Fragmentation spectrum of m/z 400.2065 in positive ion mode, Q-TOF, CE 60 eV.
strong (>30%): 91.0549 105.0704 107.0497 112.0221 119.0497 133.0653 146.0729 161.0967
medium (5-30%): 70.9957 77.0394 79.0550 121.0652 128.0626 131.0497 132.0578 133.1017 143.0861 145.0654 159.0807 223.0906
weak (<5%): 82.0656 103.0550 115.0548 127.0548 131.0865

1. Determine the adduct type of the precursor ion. [M+H]+
2. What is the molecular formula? C22H29N3O2S
3. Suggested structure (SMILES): Cc1nc(CN2CCC(C(=O)NC3CC(C)(C)Oc4ccccc43)CC2)cs1
